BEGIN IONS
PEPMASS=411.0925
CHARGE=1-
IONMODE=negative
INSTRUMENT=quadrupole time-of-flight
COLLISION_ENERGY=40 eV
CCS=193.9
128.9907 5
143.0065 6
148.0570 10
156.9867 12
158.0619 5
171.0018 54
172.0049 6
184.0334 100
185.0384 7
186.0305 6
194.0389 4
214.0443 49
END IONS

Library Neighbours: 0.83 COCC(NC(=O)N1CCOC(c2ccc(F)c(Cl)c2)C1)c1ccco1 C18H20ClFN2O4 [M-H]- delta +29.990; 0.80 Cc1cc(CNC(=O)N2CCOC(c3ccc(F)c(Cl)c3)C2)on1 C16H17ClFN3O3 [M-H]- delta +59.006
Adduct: [M+HCOO]-
Neutral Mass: 366.0947
Formula: C18H17ClF2N2O2
Fragments: 214.0443 C10H10ClFNO-; 184.0334 C9H8ClFN-; 171.0018 C8H5ClFO-
Smiles: O=C(NCc1ccc(F)cc1)N1CCOC(c2ccc(F)c(Cl)c2)C1
